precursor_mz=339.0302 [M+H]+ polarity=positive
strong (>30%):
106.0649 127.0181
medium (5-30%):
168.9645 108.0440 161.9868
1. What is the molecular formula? C15H12Cl2N2O3
2. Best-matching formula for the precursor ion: C15H13Cl2N2O3+
3. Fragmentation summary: 161.9868 C6H6Cl2N+, 106.0649 C7H8N+
4. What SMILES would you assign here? O=C(O)Cc1ccc(NC(=O)Nc2ccc(Cl)cc2Cl)cc1
5. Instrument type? Orbitrap ID-X
6. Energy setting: 60% (normalized)
